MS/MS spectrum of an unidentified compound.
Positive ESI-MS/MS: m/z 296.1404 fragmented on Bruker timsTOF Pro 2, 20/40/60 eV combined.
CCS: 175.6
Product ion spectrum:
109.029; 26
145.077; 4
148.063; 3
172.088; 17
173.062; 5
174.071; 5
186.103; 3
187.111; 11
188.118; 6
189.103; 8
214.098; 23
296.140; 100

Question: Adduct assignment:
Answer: [M+H]+
Question: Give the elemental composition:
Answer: C17H17N3O2
Question: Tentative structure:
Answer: Cc1occc1C(=O)Nc1ccc2c(c1)nc(C1CC1)n2C
